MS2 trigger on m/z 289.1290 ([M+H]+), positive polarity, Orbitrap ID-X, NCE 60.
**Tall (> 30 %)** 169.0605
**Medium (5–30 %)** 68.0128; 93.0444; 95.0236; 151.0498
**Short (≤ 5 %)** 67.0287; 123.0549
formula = C14H16N4O3
smiles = COc1ncccc1N(C)C(=O)c1cc2n(n1)CCCO2
